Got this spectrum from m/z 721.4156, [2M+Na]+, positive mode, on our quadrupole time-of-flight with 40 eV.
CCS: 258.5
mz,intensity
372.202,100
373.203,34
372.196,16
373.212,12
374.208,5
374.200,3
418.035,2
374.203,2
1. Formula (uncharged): C17H27N5O3
